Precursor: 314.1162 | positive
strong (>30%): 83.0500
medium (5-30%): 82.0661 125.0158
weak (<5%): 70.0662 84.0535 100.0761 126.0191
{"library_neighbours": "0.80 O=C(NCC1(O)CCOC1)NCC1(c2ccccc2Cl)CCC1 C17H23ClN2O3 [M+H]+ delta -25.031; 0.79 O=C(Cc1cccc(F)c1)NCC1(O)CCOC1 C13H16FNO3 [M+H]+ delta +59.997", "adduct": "[M+H]+", "formula": "C15H20ClNO4", "smiles": "C1(CNC(=O)Cc2ccc(Cl)cc2)(OCCO)CCOC1", "instrument": "Bruker timsTOF Pro 2", "collision_energy": "40 eV", "ccs": "171.5"}
